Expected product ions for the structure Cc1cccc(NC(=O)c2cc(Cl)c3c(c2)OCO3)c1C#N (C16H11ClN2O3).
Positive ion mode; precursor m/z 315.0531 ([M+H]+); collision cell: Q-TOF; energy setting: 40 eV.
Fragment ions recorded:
#m/z intensité
98.9998 12
104.0498 7
131.0610 18
154.9900 33
159.0560 28
182.9852 100
CCS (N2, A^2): 169.1
